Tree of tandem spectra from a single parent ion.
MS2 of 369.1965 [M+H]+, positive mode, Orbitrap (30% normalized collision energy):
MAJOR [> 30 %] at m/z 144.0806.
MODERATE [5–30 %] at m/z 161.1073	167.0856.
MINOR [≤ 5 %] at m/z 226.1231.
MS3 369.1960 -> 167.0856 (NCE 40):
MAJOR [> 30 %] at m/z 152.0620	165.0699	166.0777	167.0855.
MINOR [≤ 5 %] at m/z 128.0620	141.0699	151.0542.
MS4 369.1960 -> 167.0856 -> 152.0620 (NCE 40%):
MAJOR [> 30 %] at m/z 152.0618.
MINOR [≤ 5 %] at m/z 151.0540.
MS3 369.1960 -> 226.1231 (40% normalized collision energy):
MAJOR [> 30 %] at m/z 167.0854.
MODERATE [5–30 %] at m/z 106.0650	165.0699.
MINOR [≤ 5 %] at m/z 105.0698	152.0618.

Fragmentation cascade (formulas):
C25H25N2O+ -(C12H14N2O)-> C13H11+ -(CH3)-> C12H8+
C25H25N2O+ -(C10H9N)-> C15H16NO+
formula: C25H24N2O
smiles: O=C(CC(c1ccccc1)c1ccccc1)NCCc1c[nH]c2ccccc12
